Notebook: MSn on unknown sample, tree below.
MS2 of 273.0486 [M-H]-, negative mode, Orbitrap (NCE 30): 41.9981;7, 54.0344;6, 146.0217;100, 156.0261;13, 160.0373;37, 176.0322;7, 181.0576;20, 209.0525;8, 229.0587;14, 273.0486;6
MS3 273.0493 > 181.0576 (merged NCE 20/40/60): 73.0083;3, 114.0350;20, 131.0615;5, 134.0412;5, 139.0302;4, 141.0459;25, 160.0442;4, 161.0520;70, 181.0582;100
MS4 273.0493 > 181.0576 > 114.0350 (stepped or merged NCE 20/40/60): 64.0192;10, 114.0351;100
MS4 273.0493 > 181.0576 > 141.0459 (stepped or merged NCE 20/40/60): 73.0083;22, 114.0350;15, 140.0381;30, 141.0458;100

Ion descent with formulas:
C11H8F3N2O3- -(C2HFO3)-> C9H7F2N2- -(F2H2)-> C9H5N2-
1. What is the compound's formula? C11H9F3N2O3
2. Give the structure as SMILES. C(=O)(NC1(C(=O)O)CC1)c1ccc(C(F)(F)F)cn1
3. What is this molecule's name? 1-[5-(trifluoromethyl)pyridine-2-amido]cyclopropane-1-carboxylic acid
